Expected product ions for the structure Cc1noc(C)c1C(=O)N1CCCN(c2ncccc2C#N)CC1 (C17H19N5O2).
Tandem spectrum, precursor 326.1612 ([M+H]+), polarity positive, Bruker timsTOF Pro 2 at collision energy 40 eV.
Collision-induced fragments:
short (≤ 5 %):
146.0717 [C8H8N3+], 203.1298 [C11H15N4+], 132.0564 [C7H6N3+]
medium (5–30 %):
160.0870 [C9H10N3+]
tall (> 30 %):
82.0291 [C4H4NO+], 124.0397 [C6H6NO2+]
Ion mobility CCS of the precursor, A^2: 173.0
